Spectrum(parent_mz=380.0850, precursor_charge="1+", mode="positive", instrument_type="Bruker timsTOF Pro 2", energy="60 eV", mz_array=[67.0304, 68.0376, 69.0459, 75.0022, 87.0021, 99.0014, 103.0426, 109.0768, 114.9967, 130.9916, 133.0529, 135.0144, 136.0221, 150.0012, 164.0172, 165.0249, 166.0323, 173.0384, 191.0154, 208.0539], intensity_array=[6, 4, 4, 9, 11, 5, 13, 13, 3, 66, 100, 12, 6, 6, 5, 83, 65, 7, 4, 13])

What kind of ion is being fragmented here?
[M+H]+
Molecular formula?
C15H17N5O3S2
Structure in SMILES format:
COc1cccc(-c2nsc(NS(=O)(=O)c3cn(C(C)C)cn3)n2)c1
